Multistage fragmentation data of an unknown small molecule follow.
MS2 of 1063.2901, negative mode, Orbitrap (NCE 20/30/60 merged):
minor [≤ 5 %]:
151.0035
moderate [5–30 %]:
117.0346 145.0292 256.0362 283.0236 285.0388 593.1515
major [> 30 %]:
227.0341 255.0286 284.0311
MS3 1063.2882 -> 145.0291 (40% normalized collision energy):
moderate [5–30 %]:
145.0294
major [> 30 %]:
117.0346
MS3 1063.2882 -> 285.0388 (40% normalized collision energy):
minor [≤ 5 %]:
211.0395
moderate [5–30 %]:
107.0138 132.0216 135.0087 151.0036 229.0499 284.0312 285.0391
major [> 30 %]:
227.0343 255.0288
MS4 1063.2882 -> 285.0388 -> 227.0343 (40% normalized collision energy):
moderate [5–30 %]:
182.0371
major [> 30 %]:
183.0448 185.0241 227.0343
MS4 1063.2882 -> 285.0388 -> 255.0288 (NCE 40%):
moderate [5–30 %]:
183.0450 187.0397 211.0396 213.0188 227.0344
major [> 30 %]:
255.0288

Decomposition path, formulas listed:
C48H55O27- -(C39H50O25)-> C9H5O2-
adduct: [M-H]-
formula: C48H56O27
np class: Shikimates and Phenylpropanoids / Flavonoids
smiles: CC1OC(OC2C(Oc3c(-c4ccc(O)cc4)oc4cc(OC5OC(CO)C(O)C(OC6OC(CO)C(O)C(O)C6O)C5OC(=O)C=Cc5ccc(O)cc5)cc(O)c4c3=O)OC(CO)C(O)C2O)C(O)C(O)C1O
